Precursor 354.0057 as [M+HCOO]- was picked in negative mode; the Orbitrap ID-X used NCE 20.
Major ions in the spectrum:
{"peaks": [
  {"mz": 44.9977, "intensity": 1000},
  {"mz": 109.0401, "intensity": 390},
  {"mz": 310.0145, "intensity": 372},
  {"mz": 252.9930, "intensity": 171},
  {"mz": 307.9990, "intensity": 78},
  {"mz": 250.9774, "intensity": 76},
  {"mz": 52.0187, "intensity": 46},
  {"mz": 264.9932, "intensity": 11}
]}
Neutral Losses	CH2O2 (formic acid from the adduct) to 307.9990
Formula	C13H9Cl2N3O2
Smiles	Cn1c(=O)c(C#N)cn(Cc2ccc(Cl)c(Cl)c2)c1=O
